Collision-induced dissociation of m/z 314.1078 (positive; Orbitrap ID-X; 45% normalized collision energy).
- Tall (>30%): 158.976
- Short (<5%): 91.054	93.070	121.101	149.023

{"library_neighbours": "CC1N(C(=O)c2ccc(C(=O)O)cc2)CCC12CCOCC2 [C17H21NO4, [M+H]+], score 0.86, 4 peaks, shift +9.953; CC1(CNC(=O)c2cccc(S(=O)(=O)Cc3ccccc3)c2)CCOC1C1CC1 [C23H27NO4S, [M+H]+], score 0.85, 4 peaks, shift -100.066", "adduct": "[M+H]+", "candidate_formulas": "C12H22ClFNO3P (-1.5 ppm), C16H21Cl2NO (+1.6 ppm), C9H14F3N5O4 (+2.3 ppm), C7H16F5N5OS (+3.0 ppm), C11H20FNO6S (+3.2 ppm); 22 CHNOPSFCl formulas within 5 ppm", "formula": "C16H21Cl2NO", "fragments": "158.976 C7H5Cl2+; 121.101 C9H13+", "rdbe": "6", "smiles": "O=C(CCC1CCCCC1)NCc1ccc(Cl)c(Cl)c1"}
